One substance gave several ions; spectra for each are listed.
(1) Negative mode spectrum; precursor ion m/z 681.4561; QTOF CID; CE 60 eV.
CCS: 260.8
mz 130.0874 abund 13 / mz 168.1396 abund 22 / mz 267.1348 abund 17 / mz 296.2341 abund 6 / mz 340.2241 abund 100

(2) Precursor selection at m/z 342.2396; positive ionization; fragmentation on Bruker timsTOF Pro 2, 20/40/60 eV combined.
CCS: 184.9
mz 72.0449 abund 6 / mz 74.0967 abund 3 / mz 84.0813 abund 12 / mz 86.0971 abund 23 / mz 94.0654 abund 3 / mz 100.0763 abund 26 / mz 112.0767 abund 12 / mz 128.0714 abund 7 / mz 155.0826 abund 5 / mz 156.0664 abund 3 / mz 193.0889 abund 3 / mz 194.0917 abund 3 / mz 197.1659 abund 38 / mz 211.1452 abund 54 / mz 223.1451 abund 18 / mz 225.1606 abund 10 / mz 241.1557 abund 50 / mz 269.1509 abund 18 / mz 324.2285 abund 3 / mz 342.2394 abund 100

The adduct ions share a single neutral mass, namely 341.2317 from 681.4561 as [2M-H]-; 341.2323 from 342.2396 as [M+H]+.
Q: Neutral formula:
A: C17H31N3O4
Q: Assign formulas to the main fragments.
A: from the [2M-H]- precursor, 340.2241 C17H30N3O4-, 296.2341 C16H30N3O2-, 267.1348 C13H19N2O4-, 168.1396 C10H18NO-, 130.0874 C6H12NO2-
Q: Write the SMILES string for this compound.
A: CCN(CC)C(=O)N1CCCC(C(=O)NC(C(=O)O)C(C)(C)C)C1
